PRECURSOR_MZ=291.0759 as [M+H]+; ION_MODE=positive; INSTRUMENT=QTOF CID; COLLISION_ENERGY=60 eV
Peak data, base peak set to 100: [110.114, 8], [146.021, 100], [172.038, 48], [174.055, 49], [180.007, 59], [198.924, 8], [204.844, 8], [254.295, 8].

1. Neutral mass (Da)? 290.0701
2. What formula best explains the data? C12H13F3N2OS
3. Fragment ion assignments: 146.021 C6H3F3N+
4. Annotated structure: CC(Sc1ccc(C(F)(F)F)cn1)C(=O)NC1CC1
5. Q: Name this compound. N-cyclopropyl-2-{[5-(trifluoromethyl)pyridin-2-yl]sulfanyl}propanamide
